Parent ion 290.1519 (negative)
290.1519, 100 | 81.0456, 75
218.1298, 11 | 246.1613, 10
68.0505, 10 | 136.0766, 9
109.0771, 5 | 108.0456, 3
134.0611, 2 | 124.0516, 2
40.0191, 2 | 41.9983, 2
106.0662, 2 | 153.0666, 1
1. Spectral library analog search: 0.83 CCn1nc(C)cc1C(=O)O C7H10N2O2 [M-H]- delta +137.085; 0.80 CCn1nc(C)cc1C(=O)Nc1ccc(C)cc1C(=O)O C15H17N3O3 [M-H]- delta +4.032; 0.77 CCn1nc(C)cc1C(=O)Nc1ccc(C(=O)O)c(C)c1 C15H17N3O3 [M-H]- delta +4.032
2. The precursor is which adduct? [M-H]-
3. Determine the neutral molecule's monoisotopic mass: 291.1583
4. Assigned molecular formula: C15H21N3O3
5. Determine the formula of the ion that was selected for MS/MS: C15H20N3O3-
6. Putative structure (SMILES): C(C)n1nc(C)cc1C(=O)N1CCC2(CC1)CC2C(=O)O
7. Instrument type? Orbitrap ID-X, MSn scans merged into one pseudo-MS2
8. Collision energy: stepped or merged NCE 20/30/40/60
